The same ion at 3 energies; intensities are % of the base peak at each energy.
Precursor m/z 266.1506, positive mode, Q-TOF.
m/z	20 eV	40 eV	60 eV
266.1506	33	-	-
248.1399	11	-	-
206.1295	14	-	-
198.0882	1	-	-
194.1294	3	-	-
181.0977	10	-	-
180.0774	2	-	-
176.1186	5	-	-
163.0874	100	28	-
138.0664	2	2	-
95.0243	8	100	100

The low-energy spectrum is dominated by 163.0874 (C9H11N2O+), the high-energy spectrum by 95.0243 (C4H3N2O+).
Precursor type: [M+H]+
What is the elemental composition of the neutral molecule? C13H19N3O3
What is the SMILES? CN(CCC(=O)O)C(=O)c1ccn(C2CCCC2)n1
